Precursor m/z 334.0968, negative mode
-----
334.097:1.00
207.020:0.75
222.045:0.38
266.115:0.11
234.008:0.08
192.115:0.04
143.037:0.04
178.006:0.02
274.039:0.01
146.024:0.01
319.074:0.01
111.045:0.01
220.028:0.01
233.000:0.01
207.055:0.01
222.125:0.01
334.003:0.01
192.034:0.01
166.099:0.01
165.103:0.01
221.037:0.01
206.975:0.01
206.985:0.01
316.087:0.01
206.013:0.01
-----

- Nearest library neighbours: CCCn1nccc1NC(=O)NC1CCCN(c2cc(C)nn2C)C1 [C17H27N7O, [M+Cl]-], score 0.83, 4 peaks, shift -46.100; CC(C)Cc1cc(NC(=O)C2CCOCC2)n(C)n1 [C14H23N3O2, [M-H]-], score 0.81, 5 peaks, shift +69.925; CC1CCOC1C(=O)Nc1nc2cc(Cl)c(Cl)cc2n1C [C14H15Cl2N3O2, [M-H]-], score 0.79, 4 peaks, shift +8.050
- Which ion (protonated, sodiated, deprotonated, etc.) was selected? [M-H]-
- Formula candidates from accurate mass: C16H18ClN3O3 (+1.2 ppm), C15H23Cl2NO3 (-4.2 ppm), C14H14F5N3O (-4.9 ppm); 34 CHNOPSFCl formulas within 5 ppm
- Assigned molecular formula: C16H18ClN3O3
- Major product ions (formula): 234.008 C10H5ClN3O2-, 222.045 C10H9ClN3O-
- For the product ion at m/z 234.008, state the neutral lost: C6H12O
- Total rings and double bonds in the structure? 9
- Assigned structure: C1OCCC1CC(=O)Nc1cc(-c2cc(Cl)ccc2OC)[nH]n1
- Which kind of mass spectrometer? Orbitrap ID-X
- Energy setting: merged NCE 20/45/60
